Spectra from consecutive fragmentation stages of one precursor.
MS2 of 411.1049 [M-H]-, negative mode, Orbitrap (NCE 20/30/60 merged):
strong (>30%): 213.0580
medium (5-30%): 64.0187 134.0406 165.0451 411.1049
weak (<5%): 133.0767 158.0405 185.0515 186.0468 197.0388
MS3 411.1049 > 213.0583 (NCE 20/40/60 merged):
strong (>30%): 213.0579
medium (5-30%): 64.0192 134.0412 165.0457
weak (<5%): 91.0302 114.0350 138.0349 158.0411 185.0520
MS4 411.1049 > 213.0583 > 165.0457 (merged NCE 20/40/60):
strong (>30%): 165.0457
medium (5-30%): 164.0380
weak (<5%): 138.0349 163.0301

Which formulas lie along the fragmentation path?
C19H16FN6O2S- -(C8H10N2O2S)-> C11H6FN4- -(FHN2)-> C11H5N2-
{"formula": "C19H17FN6O2S", "smiles": "CNS(=O)(=O)c1ccc(CNc2ccc3nnc(-c4ccccc4F)n3n2)cc1"}
